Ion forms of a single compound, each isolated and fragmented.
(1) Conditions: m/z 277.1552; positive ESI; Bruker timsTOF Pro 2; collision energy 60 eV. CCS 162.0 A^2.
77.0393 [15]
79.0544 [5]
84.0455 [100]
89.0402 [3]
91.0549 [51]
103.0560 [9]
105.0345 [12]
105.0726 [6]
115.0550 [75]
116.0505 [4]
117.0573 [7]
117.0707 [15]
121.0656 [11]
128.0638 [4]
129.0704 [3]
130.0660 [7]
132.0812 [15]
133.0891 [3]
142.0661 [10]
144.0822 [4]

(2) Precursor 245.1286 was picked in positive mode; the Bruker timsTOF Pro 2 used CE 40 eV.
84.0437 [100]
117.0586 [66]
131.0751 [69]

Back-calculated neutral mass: 276.1479 from 277.1552 as [M+H]+; 276.1475 from 245.1286 as [M+H-CH3OH]+.
Molecular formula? C15H20N2O3. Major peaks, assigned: from the [M+H]+ precursor, 132.0812 C9H10N+, 117.0707 C9H9+, 115.0550 C9H7+, 84.0455 C4H6NO+, 77.0393 C6H5+. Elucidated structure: N(CC(C)(C(=O)OC)c1ccccc1)C(=O)N1CCC1. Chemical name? methyl 3-[(azetidine-1-carbonyl)amino]-2-methyl-2-phenylpropanoate.
